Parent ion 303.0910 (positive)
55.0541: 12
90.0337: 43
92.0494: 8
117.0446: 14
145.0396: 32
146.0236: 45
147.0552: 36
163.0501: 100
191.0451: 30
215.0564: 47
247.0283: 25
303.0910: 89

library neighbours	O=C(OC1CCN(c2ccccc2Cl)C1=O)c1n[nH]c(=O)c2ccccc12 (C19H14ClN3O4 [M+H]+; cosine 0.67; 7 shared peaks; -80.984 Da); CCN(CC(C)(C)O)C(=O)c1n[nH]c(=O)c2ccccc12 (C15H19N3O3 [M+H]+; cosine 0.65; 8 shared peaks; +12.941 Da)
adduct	[M+H]+
neutral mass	302.0837
formula	C14H14N4O2S
precursor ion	C14H15N4O2S+
fragments	247.0283 C10H7N4O2S+, 215.0564 C10H7N4O2+, 55.0541 C4H7+
smiles	CCCCSc1nc(=O)c2nc3ccccc3c(=O)n2[nH]1
instrument	Orbitrap ID-X, MSn scans merged into one pseudo-MS2
collision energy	NCE 20/30/40/60 merged
